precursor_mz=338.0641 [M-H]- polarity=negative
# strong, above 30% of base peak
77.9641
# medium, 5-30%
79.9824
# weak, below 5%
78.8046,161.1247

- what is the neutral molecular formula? C14H17N3O3S2
- Assign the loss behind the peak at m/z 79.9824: C14H14N2OS
- What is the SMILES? O=S(N)(=O)c1ccc(CNC(=O)c2ccc(N(C)C)cc2)s1
- MS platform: Bruker timsTOF Pro 2
- Collision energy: 60 eV
- CCS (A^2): 191.9
